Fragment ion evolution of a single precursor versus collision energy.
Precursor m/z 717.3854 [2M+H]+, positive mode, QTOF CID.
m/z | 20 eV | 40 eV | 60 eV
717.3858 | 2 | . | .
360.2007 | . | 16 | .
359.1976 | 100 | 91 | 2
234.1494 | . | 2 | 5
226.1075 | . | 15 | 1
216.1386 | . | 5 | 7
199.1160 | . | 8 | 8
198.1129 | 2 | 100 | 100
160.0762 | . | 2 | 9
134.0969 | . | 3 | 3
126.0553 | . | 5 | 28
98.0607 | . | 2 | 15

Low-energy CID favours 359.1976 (C20H27N2O4+), whereas high-energy CID favours 198.1129 (C10H16NO3+).
{"fragments": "359.1976 C20H27N2O4+, 226.1075 C11H16NO4+, 198.1129 C10H16NO3+, 126.0553 C6H8NO2+, 98.0607 C5H8NO+", "formula": "C20H26N2O4", "smiles": "C(C)(C)C(OC(=O)C1CCC(=O)NC1)C(=O)N1CCCc2ccccc21"}
